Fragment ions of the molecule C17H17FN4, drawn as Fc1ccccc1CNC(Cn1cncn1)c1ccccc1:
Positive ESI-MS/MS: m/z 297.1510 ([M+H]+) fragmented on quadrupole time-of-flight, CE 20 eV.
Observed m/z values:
297.1512 28
228.1187 31
178.0783 12
172.0875 100
109.0450 28
103.0545 28
CCS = 165.8
